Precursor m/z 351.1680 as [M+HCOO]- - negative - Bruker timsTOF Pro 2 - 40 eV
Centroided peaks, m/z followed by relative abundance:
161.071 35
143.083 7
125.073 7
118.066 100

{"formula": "C15H22N4O3", "smiles": "CC(NC(=O)NCC1CCCO1)c1ccc(NC(N)=O)cc1"}
